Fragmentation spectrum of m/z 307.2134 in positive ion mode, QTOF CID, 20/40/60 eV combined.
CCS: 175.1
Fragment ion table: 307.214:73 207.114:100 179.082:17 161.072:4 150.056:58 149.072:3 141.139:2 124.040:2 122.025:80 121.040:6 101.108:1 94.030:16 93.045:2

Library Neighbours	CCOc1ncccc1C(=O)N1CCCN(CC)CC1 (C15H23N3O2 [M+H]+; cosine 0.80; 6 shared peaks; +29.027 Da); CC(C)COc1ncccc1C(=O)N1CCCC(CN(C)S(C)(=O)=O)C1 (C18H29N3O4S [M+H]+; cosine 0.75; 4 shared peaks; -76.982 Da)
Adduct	[M+H]+
Formula	C16H26N4O2
Rdbe	6
Smiles	c1(C(=O)NCC(C)N2CCN(C)CC2)cccnc1OCC
